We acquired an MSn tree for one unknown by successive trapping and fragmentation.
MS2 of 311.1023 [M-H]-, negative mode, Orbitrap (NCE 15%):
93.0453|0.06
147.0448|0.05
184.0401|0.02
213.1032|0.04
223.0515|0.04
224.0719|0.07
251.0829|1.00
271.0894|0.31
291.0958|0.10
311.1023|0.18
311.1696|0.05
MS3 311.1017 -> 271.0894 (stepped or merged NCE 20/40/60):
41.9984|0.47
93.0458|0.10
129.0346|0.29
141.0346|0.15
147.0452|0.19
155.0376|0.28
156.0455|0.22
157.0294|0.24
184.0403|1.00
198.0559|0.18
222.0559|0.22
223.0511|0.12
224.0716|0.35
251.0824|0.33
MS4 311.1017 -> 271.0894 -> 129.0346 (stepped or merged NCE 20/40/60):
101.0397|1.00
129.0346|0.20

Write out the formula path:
C15H14F3N2O2- -(F2H2)-> C15H12FN2O2- -(C6H7FN2O)-> C9H5O-
What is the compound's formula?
C15H15F3N2O2
Compound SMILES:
N#CCCCNC(=O)C1Cc2ccccc2OC1C(F)(F)F
Exam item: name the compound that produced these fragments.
rac-(2R,3R)-N-(3-cyanopropyl)-2-(trifluoromethyl)-3,4-dihydro-2H-1-benzopyran-3-carboxamide
